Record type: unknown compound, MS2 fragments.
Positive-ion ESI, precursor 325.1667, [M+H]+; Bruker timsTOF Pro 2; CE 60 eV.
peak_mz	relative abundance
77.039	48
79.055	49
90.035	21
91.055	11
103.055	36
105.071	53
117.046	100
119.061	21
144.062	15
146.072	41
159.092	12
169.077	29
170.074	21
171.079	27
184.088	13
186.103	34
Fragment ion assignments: 117.046 C7H5N2+, 105.071 C8H9+, 79.055 C6H7+
Can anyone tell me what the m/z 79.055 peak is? C6H7+
Which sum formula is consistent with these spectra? C18H20N4O2
Count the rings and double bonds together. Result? 11
Putative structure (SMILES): c1cc(CNC(C)=O)oc1C1CCCN1c1nccc(C)c1C#N
Compound: N-({5-[1-(3-cyano-4-methylpyridin-2-yl)pyrrolidin-2-yl]furan-2-yl}methyl)acetamide
